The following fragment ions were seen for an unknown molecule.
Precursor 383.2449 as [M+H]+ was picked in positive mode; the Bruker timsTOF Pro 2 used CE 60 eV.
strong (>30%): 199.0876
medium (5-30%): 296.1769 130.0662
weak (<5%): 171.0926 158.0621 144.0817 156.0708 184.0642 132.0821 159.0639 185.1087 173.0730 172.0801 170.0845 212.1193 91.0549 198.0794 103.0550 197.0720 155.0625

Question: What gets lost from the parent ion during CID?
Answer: C4H9NO (morpholine) to 296.1769
Question: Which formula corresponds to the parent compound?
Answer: C22H30N4O2
Question: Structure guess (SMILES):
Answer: c1(C)c(C(=O)N2CCCCC2CN2CCOCC2)cnn1-c1ccccc1C
